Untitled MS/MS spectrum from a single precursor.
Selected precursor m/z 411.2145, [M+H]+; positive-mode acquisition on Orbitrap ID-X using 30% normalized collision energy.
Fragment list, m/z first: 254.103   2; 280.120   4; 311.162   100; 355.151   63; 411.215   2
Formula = C21H26N6O3
Smiles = CN(CCNc1ccc2ncc(-c3ccc(C(N)=O)cc3)n2n1)C(=O)OC(C)(C)C
